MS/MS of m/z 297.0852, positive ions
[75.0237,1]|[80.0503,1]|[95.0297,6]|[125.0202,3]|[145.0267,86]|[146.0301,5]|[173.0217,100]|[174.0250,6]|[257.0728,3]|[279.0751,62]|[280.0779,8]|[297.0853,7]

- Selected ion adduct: [M+H]+
- Possible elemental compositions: C14H11F3N2O2 (+2.2 ppm), C8H13FN4O7 (+3.7 ppm), C12H22ClO2PS (+4.2 ppm), C11H18ClFN2O2S (+6.0 ppm); 52 CHNOPSFCl formulas within 10 ppm
- Proposed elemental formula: C14H11F3N2O2
- Major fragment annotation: 279.0751 C14H10F3N2O+; 257.0728 C14H10FN2O2+; 173.0217 C8H4F3O+; 145.0267 C7H4F3+; 125.0202 C7H3F2+
- Losses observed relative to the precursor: H2O (water) to 279.0751
- Structural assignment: Cn1cccc(NC(=O)c2ccccc2C(F)(F)F)c1=O
- MS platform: Bruker timsTOF Pro 2
- CE: 20/40/60 eV combined
- CCS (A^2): 156.3
